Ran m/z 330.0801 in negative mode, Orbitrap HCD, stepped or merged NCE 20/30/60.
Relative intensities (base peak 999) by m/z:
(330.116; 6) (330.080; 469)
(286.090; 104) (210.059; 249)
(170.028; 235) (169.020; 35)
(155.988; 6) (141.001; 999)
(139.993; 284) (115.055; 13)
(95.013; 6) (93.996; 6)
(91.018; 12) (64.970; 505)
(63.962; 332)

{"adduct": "[M-H]-", "neutral_mass": "331.0878", "formula": "C17H17NO4S", "smiles": "c1(S(=O)(=O)N(C)C2CCc3ccccc32)ccc(C(=O)O)cc1"}
